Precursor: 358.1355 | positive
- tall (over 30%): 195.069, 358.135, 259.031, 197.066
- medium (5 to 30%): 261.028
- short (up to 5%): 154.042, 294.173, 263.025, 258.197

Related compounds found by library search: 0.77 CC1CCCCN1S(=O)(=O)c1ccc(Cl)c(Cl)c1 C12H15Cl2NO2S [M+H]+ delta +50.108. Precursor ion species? [M+H]+. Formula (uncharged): C16H24ClN3O2S. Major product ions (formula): 259.031 C10H12ClN2O2S+; 195.069 C10H12ClN2+; 154.042 C8H9ClN+. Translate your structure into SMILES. C1CC(C)CCN1S(=O)(=O)N1CCN(c2ccc(Cl)cc2)CC1. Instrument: Bruker timsTOF Pro 2. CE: 20 eV. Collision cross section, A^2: 182.2.
